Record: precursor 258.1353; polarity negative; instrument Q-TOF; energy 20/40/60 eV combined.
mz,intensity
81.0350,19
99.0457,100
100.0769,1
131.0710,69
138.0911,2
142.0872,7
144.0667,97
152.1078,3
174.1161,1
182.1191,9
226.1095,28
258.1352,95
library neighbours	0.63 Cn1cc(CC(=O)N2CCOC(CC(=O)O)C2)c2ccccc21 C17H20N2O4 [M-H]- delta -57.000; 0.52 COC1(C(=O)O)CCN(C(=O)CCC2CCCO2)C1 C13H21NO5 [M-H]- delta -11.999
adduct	[M-H]-
candidate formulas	C13H25NS2 (-1.0 ppm), C12H21NO5 (+2.3 ppm), C13H17N5O (-2.8 ppm), C13H22FNOS (+7.6 ppm); 8 CHNOPSFCl formulas within 10 ppm
formula	C12H21NO5
neutral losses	CH4O (methanol) to 226.1095
smiles	COC(C)(C)CC(=O)N1CCOC(CC(=O)O)C1
